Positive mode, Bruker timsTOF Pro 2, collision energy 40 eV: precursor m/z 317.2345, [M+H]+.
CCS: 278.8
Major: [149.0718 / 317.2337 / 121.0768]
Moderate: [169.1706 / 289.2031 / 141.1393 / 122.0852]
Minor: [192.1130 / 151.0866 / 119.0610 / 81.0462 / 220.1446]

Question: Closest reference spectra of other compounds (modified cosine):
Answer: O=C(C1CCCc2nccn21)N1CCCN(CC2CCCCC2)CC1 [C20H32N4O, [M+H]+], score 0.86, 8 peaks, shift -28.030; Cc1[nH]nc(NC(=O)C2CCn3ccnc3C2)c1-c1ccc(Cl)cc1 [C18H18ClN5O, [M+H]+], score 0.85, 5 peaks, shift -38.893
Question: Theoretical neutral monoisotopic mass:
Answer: 316.2263
Question: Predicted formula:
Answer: C18H28N4O
Question: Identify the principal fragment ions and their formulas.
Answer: 289.2031 C16H25N4O+, 169.1706 C10H21N2+, 149.0718 C8H9N2O+, 141.1393 C8H17N2+, 121.0768 C7H9N2+
Question: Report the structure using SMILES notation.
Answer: O=C(C1CCCc2nccn21)N1CCCN(CC2CCC2)CC1
